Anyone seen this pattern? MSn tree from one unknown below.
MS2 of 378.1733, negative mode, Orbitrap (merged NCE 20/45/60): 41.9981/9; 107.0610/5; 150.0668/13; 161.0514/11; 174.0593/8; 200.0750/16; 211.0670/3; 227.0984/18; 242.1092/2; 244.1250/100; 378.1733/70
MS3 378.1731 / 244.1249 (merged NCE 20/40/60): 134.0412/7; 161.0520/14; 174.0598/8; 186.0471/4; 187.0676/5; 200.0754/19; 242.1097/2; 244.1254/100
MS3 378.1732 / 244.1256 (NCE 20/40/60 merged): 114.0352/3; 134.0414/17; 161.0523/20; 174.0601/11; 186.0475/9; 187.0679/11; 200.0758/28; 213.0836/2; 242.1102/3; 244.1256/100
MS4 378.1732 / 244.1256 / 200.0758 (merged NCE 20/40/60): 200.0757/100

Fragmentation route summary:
C21H21FN5O-, minus C7H6N2O gives C14H15FN3-, minus C2H6N gives C12H9FN2-
ADDUCT: [M-H]-
FORMULA: C21H22FN5O
SMILES: O=C(CCc1cncnc1)N1CCCCC1c1ncc(-c2cccc(F)c2)[nH]1
